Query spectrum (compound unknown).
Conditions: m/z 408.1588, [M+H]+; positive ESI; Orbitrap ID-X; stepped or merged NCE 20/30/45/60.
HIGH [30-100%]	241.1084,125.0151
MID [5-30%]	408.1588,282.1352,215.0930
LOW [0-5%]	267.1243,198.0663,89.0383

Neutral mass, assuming [M+H]+: 408.1588 - 1.0073 = 407.1515 Da.
Elemental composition C22H22ClN5O (+0.6 ppm, RDBE 14), picked from 70 formulas within 5 ppm.
Interpreting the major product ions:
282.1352 C15H16N5O+, loss of C7H7Cl
241.1084 C13H13N4O+, loss of C9H10ClN
215.0930 C11H11N4O+, loss of C11H12ClN
125.0151 C7H6Cl+, loss of C15H17N5O; chlorobenzyl
Cleavage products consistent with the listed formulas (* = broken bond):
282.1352 *N1CCN(c2ncnc3c2oc2nc(C)cc(C)c23)CC1
215.0930 *N(*)c1ncnc2c1oc1nc(C)cc(C)c12
125.0151 *Cc1ccc(Cl)cc1
Thus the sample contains 4-[4-(4-chlorobenzyl)-1-piperazinyl]-7,9-dimethylpyrido[3',2':4,5]furo[3,2-d]pyrimidine (C22H22ClN5O), drawn as Cc1cc(C)c2c(n1)oc1c(N3CCN(Cc4ccc(Cl)cc4)CC3)ncnc12.
